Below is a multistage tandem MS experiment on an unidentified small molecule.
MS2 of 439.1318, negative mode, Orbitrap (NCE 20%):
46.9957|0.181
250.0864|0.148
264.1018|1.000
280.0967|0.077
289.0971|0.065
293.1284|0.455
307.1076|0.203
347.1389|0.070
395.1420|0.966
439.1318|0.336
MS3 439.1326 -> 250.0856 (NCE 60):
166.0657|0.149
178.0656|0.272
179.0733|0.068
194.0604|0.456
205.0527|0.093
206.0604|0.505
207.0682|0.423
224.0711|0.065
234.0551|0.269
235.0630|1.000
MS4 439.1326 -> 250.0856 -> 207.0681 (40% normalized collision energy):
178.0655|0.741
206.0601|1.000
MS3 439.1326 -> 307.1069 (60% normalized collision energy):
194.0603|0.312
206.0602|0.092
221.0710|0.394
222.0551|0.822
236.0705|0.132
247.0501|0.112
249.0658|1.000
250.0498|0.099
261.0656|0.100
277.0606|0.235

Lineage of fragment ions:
C23H23N2O5S- -(C7H11NO3S)-> C16H12NO2- -(C2H3O)-> C14H9NO-
C23H23N2O5S- -(C5H8O2S)-> C18H15N2O3-
1. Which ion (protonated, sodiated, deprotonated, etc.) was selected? [M-H]-
2. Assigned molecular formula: C23H24N2O5S
3. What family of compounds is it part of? Phenylquinolines
4. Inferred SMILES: COc1ccc(-c2cc(C(=O)NC(CCSC)C(=O)O)c3ccccc3n2)cc1OC
